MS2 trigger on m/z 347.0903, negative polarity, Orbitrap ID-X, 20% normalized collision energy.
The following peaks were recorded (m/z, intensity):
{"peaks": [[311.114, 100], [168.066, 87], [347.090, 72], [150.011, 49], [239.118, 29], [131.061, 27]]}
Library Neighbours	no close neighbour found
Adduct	[M-H]-
Formula	C16H17ClN4O3
Smiles	O=C(NC1CCC(C(=O)O)CC1)c1cnnn1-c1ccccc1Cl
